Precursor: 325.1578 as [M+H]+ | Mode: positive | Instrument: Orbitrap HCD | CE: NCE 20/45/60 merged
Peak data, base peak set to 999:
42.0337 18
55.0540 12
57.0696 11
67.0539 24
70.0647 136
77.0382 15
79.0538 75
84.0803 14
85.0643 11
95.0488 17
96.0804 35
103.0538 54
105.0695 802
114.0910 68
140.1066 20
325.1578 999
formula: C16H24N2O3S
smiles: O=S(=O)(CCc1ccccc1)NC1CN(C2CCOCC2)C1
